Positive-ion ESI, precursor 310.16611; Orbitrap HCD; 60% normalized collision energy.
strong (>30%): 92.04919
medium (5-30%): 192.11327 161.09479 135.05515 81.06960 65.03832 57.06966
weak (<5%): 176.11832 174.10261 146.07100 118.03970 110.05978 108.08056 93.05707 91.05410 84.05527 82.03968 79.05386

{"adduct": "[M+H]+", "formula": "C17H19N5O", "smiles": "CC(C)(C)c1cc(C(=O)NCc2cccnc2)nc2ccnn12", "name": "7-TERT-BUTYL-N-[(PYRIDIN-3-YL)METHYL]PYRAZOLO[1,5-A]PYRIMIDINE-5-CARBOXAMIDE"}
